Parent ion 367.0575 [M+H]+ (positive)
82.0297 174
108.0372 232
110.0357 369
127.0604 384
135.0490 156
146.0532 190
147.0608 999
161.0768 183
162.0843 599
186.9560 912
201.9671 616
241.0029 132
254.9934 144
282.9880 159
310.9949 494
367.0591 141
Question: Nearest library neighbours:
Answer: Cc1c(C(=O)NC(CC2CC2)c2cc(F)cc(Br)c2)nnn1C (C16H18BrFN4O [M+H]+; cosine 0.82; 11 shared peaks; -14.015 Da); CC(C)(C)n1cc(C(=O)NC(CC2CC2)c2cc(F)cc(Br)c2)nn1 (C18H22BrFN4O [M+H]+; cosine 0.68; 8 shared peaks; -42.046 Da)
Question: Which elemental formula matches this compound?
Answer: C15H16BrFN4O
Question: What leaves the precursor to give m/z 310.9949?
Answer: C4H8
Question: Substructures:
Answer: amide, benzene ring, aryl fluoride, aryl bromide
Question: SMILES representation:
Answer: N(C(=O)c1n[nH]nc1C)C(CC1CC1)c1cc(F)cc(Br)c1
Question: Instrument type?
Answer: Bruker timsTOF Pro 2
Question: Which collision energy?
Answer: stepped 20/40/60 eV
Question: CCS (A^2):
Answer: 179.8
